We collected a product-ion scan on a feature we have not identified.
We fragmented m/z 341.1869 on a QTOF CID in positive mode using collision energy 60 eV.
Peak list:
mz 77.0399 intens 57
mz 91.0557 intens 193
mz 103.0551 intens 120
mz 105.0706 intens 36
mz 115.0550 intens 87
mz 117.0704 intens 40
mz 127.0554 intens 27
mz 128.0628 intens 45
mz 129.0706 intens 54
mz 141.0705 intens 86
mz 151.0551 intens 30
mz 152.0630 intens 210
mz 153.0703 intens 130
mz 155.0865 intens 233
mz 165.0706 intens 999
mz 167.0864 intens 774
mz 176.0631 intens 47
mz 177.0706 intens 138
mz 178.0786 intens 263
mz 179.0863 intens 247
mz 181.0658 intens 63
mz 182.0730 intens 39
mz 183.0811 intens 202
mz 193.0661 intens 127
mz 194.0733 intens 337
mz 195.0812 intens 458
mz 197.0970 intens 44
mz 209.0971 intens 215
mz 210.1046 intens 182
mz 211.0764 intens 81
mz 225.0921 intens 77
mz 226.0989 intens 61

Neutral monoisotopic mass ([M+H]+): 341.1869 - 1.0073 = 340.1796 Da
For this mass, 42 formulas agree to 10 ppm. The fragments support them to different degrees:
C11H26FN6O3P +2.4 ppm, 74%
C20H24N2O3 +2.7 ppm, 96%
C10H22F2N8O3 +3.9 ppm, 74%
C12H28N4O5S +4.7 ppm, 76%
C25H24O -9.1 ppm, 92%
Second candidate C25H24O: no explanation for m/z 225.0921. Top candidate C20H24N2O3: C15H13O2+.
Highest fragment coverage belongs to C20H24N2O3, which deviates by +2.7 ppm and has RDBE 10.
The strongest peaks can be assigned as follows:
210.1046 C15H14O+, loss of C5H11N2O2
209.0971 C15H13O+, loss of C5H12N2O2
195.0812 C14H11O+, loss of C6H14N2O2
179.0863 C14H11+, loss of C6H14N2O3
178.0786 C14H10+, loss of C6H15N2O3
177.0706 C14H9+, loss of C6H16N2O3
115.0550 C9H7+, loss of C11H18N2O3
103.0551 C8H7+, loss of C12H18N2O3
91.0557 C7H7+, loss of C13H18N2O3; benzyl/tropylium
For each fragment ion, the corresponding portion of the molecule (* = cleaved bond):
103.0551 *CC(*)c1ccccc1
91.0557 *C(*)c1ccccc1
Answer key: N-[2-(3,4-dimethoxyphenyl)-1-phenylethyl]azetidine-1-carboxamide (C20H24N2O3); SMILES C(=O)(NC(Cc1ccc(OC)c(OC)c1)c1ccccc1)N1CCC1
